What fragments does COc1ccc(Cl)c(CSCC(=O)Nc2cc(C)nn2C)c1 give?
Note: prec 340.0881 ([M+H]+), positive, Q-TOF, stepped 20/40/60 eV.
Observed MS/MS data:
89.039 ... 2 C7H5+, 91.055 ... 3 C7H7+, 95.061 ... 5 C5H7N2+, 97.064 ... 7, 110.072 ... 4 C5H8N3+, 112.087 ... 50 C5H10N3+
124.087 ... 8 C6H10N3+, 125.016 ... 10 C7H6Cl+, 138.067 ... 26 C6H8N3O+, 155.026 ... 41 C8H8ClO+, 340.089 ... 100 C15H19ClN3O2S+
CCS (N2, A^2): 169.9
